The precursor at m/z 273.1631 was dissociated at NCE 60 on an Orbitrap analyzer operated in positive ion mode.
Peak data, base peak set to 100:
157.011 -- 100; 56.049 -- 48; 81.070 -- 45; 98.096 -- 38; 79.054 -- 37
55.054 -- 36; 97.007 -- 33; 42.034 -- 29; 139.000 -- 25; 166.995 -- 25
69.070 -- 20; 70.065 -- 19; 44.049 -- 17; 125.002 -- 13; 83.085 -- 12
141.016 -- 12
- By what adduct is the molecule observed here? [M+H-H2O]+
- Suggest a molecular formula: C13H26N2O3S
- Proposed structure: CC1CCN(S(=O)(=O)N(C)CC2(O)CCCC2)CC1
